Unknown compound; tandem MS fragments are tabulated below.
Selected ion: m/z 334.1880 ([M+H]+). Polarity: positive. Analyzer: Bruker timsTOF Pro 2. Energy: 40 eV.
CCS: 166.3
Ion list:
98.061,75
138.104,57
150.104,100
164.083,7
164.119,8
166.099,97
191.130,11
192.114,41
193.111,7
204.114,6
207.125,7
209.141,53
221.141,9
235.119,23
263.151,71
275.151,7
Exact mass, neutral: 333.1801
What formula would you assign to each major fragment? 263.151 C13H19N4O2+; 166.099 C8H12N3O+; 150.104 C8H12N3+; 138.104 C7H12N3+; 98.061 C5H8NO+
Going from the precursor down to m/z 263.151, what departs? C3H5NO
Which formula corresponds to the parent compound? C16H23N5O3
Structure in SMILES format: CC(=O)N1CC(C(=O)N2CCOC(c3ccnc(N(C)C)n3)C2)C1
